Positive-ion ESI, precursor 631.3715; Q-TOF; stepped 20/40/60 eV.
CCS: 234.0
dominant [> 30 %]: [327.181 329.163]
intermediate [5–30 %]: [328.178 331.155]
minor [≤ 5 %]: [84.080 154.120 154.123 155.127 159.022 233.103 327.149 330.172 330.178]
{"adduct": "[2M+Na]+", "neutral_mass": "304.1899", "formula": "C16H24N4O2", "precursor_ion": "C32H48N8NaO4+", "fragments": "233.103 C11H13N4O2+; 154.123 C9H16NO+", "smiles": "CC1OCCCC1C(=O)N1CCCN(c2cccnn2)CC1"}
